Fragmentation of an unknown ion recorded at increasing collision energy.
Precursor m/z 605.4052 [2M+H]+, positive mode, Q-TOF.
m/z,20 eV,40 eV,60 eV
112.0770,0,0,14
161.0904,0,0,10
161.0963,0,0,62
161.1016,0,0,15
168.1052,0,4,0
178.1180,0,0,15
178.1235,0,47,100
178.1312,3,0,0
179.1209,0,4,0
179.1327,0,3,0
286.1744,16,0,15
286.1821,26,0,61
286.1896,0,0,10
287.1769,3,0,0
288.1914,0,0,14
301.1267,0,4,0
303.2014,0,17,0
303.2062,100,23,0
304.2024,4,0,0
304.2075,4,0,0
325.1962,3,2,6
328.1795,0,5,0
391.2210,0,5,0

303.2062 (C18H27N2O2+) is most intense at low collision energy but is overtaken by 178.1235 (C11H16NO+) at high collision energy.
Fragments	303.2062 C18H27N2O2+, 286.1821 C18H24NO2+, 178.1235 C11H16NO+, 161.0963 C11H13O+, 112.0770 C6H10NO+
Formula	C18H26N2O2
Smiles	COc1ccccc1C1CCCN1C(=O)C1CCCC(N)C1
